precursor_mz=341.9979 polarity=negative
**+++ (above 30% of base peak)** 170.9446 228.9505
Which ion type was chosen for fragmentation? [M-H]-. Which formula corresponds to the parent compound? C13H14BrNO5. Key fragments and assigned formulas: 170.9446 C6H4BrO-. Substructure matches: carboxylic acid; amide; benzene ring; morpholine; aryl bromide. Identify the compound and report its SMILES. O=C(O)C1COCCN1C(=O)COc1ccc(Br)cc1. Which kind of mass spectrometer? Bruker timsTOF Pro 2. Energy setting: 20 eV. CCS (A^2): 242.2.
